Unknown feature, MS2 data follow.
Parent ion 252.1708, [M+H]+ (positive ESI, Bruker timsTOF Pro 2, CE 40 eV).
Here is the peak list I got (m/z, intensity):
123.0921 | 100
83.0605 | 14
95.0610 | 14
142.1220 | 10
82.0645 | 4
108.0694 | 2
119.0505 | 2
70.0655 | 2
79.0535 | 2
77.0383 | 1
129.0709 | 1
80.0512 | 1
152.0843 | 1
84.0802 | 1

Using [M+H]+, the arithmetic 252.1708 - 1.0073 gives 251.1635 Da for M.
A 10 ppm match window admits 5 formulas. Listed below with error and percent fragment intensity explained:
C13H21N3O2 +0.6 ppm, 99%
C10H22FN3O3 -4.0 ppm, 12%
C8H22ClN7 +4.0 ppm, 10%
C11H26NO3P -6.0 ppm, 84%
Anyone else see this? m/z 83.0605 fits C4H7N2+ from C13H21N3O2 but nothing from C11H26NO3P.
The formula C13H21N3O2 best accounts for the observed fragments, at +0.6 ppm and RDBE 5.
Assigned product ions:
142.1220 C8H16NO+, loss of C5H6N2O
123.0921 C7H11N2+, loss of C6H11NO2
83.0605 C4H7N2+, loss of C9H15NO2
82.0645 C5H8N+, loss of C8H14N2O2
Output: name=1-(3-ethyl-3-hydroxyazetidin-1-yl)-2-methyl-2-(1-methyl-1H-pyrazol-4-yl)propan-1-one; formula=C13H21N3O2; smiles=CCC1(O)CN(C(=O)C(C)(C)c2cnn(C)c2)C1
